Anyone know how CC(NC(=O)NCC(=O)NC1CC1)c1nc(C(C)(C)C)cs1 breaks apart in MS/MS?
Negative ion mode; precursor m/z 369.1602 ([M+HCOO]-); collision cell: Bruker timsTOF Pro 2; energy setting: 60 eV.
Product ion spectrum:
strong [30-100%]: 113.073 [C5H9N2O-]	111.056 [C5H7N2O-] | medium [5-30%]: 125.031	86.060 [C4H8NO-] | weak [0-5%]: 83.026 [C3H3N2O-]	141.058	140.030 [C5H6N3S-]
Collision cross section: 196.9
